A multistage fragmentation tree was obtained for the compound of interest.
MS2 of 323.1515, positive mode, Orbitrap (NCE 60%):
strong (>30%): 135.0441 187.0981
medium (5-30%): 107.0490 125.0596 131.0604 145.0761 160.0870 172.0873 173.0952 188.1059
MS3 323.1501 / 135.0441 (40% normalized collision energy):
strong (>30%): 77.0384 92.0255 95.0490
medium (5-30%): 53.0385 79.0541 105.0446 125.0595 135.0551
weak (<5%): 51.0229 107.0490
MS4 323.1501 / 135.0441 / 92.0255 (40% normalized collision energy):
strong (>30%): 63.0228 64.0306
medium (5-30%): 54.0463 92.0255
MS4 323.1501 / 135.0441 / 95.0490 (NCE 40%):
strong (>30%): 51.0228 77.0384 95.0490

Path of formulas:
C18H19N4O2+, minus C10H12N4 gives C8H7O2+, minus C2H3O gives C6H4O+
C18H19N4O2+, minus C10H12N4 gives C8H7O2+, minus C2O gives C6H7O+
1. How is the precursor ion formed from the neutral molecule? [M+H]+
2. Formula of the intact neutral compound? C18H18N4O2
3. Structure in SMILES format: COc1cccc(C(=O)NCc2ccnc(-c3cnn(C)c3)c2)c1
